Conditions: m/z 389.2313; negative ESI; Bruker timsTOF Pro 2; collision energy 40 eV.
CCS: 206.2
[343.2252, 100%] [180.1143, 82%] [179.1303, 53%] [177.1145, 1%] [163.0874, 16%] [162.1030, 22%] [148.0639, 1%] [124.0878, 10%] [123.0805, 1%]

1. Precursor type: [M+HCOO]-
2. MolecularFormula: C18H28N6O
3. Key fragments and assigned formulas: 343.2252 C18H27N6O-; 180.1143 C9H14N3O-; 179.1303 C9H15N4-
4. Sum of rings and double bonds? 8
5. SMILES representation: Cc1nn(C)c(C)c1CCC(=O)NC1CCc2nnc(C(C)C)n2C1
